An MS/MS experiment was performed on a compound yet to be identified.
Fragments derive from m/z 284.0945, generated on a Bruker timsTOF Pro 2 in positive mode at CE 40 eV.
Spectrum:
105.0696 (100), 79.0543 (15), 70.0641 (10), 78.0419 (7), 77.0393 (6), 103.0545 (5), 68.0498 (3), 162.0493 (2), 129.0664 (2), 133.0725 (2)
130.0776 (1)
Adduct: [M+H]+
Formula: C13H17NO4S
Name: 2-[N-(prop-2-en-1-yl)-3,4-dimethylbenzenesulfonamido]acetic acid
Smiles: C=CCN(CC(=O)O)S(=O)(=O)c1ccc(C)c(C)c1
